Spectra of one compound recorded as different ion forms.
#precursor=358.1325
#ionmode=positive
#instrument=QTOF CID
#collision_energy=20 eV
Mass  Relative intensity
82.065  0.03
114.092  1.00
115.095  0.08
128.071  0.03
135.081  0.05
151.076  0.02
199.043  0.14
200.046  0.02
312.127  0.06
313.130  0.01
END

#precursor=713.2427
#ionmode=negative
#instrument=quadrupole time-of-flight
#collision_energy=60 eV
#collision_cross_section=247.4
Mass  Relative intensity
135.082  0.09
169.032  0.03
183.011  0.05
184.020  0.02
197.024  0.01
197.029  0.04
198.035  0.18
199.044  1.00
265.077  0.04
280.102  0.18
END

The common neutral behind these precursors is 357.1252 from 358.1325 as [M+H]+; 357.1250 from 713.2427 as [2M-H]-.
formula: C16H23NO6S
fragments: from the [M+H]+ precursor, 312.127 C15H22NO4S+; 199.043 C9H11O3S+; 135.081 C9H11O+; 114.092 C6H12NO+
smiles: c1cc(S(=O)(=O)N2CCCC2(COC)C(=O)O)c(C)c(C)c1OC
